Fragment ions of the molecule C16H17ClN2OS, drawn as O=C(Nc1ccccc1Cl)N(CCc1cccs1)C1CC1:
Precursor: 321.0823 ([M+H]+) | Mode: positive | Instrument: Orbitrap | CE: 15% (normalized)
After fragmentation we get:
strong (>30%): 168.084 [C9H14NS+]
medium (5-30%): 70.065 [C4H8N+] 111.026 [C6H7S+] 321.083 [C16H18ClN2OS+]
weak (<5%): 151.058 [C9H11S+] 223.064 [C11H12ClN2O+]
